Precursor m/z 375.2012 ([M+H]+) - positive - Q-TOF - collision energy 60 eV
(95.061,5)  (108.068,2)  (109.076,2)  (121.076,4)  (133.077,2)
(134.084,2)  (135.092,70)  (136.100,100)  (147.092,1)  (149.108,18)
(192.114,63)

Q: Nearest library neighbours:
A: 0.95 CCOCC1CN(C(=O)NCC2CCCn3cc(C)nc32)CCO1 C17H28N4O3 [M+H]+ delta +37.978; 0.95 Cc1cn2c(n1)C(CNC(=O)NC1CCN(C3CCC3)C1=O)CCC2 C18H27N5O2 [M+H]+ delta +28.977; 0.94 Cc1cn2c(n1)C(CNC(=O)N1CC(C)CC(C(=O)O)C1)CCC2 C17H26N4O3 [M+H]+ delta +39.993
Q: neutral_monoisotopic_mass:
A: 374.1930
Q: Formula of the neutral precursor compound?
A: C17H25F3N4O2
Q: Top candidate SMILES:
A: C(F)(F)(F)C1(OC)CCN(C(=O)NCC2CCCn3cc(C)nc32)CC1
